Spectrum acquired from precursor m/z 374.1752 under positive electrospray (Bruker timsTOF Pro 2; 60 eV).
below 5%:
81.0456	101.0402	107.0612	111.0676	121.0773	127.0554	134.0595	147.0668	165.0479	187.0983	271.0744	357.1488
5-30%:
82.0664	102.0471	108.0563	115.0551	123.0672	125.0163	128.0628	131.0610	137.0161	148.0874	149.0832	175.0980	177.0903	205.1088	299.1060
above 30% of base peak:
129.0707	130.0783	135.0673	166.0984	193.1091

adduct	[M+H]+
precursor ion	C19H25ClN5O+
diagnostic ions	125.0163 = chlorobenzyl
formula	C19H24ClN5O
rdbe	10
smiles	NCC1CC(O)CN1c1cc(NCC2(c3cccc(Cl)c3)CC2)ncn1
